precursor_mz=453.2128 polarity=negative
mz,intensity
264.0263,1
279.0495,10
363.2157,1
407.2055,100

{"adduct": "[M+HCOO]-", "formula": "C22H32O7", "smiles": "CC(=O)OC1C(O)C2C(C)C3=CC(=O)OC3(O)CC2C2(C)CCCC(C)(CO)C12", "instrument": "Orbitrap ID-X", "collision_energy": "NCE 20%"}
